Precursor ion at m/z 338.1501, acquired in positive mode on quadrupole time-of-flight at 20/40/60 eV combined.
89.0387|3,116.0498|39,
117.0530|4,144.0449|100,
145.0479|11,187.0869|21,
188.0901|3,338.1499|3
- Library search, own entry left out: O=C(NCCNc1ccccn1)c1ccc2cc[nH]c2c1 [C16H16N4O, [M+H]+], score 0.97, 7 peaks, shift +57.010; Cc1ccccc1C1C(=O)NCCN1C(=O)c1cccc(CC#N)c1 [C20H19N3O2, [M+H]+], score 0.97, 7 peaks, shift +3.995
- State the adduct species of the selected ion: [M+H]+
- Neutral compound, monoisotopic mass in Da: 337.1426
- Which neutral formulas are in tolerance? C19H19N3O3 (+0.5 ppm), C9H17F2N9O3 (+1.7 ppm), C9H17F6N7 (-6.3 ppm); 51 CHNOPSFCl formulas within 10 ppm
- Which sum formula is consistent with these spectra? C19H19N3O3
- Annotate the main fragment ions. 187.0869 C11H11N2O+; 144.0449 C9H6NO+; 116.0498 C8H6N+; 89.0387 C7H5+
- Which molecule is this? N-[2-(3-acetamidophenoxy)ethyl]-1H-indole-6-carboxamide
- Suggested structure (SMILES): CC(=O)Nc1cccc(OCCNC(=O)c2ccc3cc[nH]c3c2)c1
